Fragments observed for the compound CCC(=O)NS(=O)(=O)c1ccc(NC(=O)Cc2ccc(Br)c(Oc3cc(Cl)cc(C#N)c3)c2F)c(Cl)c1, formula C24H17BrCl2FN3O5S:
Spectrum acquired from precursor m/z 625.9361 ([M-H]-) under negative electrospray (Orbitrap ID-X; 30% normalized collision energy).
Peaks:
Strong | 78.9186 [Br-],258.0120,286.9889
Medium | 134.9992 [C3H5NO3S-],167.9854,204.9840,261.0097,337.9380,363.9170,470.9317
Weak | 152.0019,625.9335 [C24H16BrCl2FN3O5S-]
